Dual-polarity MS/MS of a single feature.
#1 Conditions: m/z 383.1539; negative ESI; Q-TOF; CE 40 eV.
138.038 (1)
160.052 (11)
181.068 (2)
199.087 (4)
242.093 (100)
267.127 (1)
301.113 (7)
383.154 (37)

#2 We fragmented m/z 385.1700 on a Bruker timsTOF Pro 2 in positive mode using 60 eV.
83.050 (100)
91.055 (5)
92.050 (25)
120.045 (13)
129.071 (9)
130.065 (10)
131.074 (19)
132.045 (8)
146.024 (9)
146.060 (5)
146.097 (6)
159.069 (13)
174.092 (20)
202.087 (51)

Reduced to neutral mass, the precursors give 384.1612 from 383.1539 as [M-H]-; 384.1627 from 385.1700 as [M+H]+.
formula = C20H24N4O2S
fragments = from the [M+H]+ precursor, 202.087 C12H12NO2+; 174.092 C11H12NO+; 131.074 C9H9N+; 92.050 C6H6N+; 83.050 C5H7O+
smiles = CC1CC1C(=O)Nc1cccc(C(=O)Nc2ncc(C3CCNCC3)s2)c1
